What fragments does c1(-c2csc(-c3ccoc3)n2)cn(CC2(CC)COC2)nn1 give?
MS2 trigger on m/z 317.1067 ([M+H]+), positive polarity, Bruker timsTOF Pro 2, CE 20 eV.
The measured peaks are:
317.108 100 C15H17N4O2S+
289.102 12
271.091 18
260.078 15
259.091 22
242.062 19
232.080 26
219.032 14
205.044 55
191.028 30
191.004 14
177.996 8
164.017 23
152.017 9 C7H6NOS+
112.022 8
99.081 9 C6H11O+
CCS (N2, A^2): 177.5
